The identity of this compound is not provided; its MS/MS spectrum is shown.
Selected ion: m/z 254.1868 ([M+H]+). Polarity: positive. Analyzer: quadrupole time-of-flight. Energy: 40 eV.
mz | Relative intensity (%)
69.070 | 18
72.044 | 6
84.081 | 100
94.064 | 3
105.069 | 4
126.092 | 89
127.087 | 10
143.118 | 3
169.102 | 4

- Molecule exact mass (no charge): 253.1790
- Ion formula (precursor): C13H24N3O2+
- Peak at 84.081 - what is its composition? C5H10N+
- The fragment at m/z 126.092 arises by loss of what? C6H12N2O
- Fingerprint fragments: 84.081 = tetrahydropyridinium (piperidine type)
- Determine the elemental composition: C13H23N3O2
- Common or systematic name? 1-(1-acetylpiperidin-4-yl)-3-cyclopentylurea
- Write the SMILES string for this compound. CC(=O)N1CCC(NC(=O)NC2CCCC2)CC1
